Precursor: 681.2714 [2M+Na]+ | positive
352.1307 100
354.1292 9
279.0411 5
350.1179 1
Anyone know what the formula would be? C14H23N3O4S
Formula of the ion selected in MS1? C28H46N6NaO8S2+
Write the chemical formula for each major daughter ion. 279.0411 C10H12N2NaO4S+
What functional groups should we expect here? methoxy; sulfonamide; urea; benzene ring
Putative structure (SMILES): COc1ccc(CCNC(=O)NC(C)(C)C)cc1S(N)(=O)=O
Which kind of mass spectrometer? Bruker timsTOF Pro 2
CE: stepped 20/40/60 eV
CCS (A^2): 248.5
